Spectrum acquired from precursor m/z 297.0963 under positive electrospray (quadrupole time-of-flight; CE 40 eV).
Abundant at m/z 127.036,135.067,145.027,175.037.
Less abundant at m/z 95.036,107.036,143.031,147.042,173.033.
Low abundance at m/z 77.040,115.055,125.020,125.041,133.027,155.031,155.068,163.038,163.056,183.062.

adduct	[M+H]+
formula	C13H11F3N4O
name	1-{3-[3-(trifluoromethyl)phenoxy]propyl}-1H-1,2,4-triazole-3-carbonitrile
smiles	N#Cc1ncn(CCCOc2cccc(C(F)(F)F)c2)n1
